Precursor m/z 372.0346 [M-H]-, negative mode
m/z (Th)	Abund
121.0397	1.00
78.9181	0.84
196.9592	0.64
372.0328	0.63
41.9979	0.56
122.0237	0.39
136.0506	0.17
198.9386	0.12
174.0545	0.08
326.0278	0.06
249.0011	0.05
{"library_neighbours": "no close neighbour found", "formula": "C17H16BrN3O2", "smiles": "CCC1=NN(C(=O)c2ccncc2)C(O)(c2ccc(Br)cc2)C1", "instrument": "Orbitrap ID-X", "collision_energy": "stepped or merged NCE 20/30/60"}
